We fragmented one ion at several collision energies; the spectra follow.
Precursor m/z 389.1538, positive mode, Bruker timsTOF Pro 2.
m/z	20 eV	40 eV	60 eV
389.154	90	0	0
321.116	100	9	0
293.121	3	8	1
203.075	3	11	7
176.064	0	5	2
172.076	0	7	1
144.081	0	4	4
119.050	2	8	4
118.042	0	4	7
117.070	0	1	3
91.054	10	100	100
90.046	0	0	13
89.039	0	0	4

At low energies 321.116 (C15H15F2N4O2+) dominates the spectrum; 91.054 (C7H7+) does so at high energies.
adduct: [M+H]+
fragments: 321.116 C15H15F2N4O2+; 203.075 C7H9F2N4O+; 91.054 C7H7+
formula: C18H18F2N6O2
smiles: O=C(c1ccc(Cn2cccn2)cc1)N1CCn2c(nn(CC(F)F)c2=O)C1
